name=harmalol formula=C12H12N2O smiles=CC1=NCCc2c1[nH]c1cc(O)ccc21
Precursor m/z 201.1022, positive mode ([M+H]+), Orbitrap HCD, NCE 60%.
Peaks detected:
- Big peaks [> 30 %]: 68.049 [C4H6N+]	160.076 [C10H10NO+]
- Mid-size peaks [5–30 %]: 42.034 [C2H4N+]	115.054	132.081 [C9H10N+]	184.076 [C12H10NO+]	185.071 [C11H9N2O+]	186.079 [C11H10N2O+]
